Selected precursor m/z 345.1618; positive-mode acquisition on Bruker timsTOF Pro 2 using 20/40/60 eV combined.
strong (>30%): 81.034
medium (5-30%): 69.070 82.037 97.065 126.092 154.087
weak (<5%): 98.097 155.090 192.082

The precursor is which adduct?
[M+H]+
Main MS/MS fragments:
192.082 C11H11FNO+; 154.087 C8H12NO2+; 126.092 C7H12NO+; 98.097 C6H12N+; 97.065 C6H9O+; 81.034 C5H5O+; 69.070 C5H9+
What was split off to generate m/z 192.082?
C8H11NO2
Deduce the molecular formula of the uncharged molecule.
C19H21FN2O3
Determine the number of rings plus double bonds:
10
Write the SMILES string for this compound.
O=C(NCC(=O)N(Cc1ccco1)c1ccc(F)cc1)C1CCCC1
Name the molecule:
2-(cyclopentylformamido)-N-(4-fluorophenyl)-N-[(furan-2-yl)methyl]acetamide
